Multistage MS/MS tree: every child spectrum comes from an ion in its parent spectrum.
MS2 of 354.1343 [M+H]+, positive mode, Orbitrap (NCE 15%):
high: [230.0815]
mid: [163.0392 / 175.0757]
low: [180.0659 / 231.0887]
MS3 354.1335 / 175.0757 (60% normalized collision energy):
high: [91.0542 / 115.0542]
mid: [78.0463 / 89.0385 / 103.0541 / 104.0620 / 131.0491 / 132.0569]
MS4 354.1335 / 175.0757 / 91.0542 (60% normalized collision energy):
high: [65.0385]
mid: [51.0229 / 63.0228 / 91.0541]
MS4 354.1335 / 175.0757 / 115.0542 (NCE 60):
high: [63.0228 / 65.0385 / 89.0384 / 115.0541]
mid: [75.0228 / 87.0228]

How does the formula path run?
C20H20NO5+, minus C9H9NO3 gives C11H11O2+, minus C4H4O2 gives C7H7+
C20H20NO5+, minus C9H9NO3 gives C11H11O2+, minus C2H4O2 gives C9H7+
Q: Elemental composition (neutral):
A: C20H19NO5
Q: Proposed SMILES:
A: COC(=O)c1ccc(C(=O)NCC#CCOc2ccccc2OC)cc1
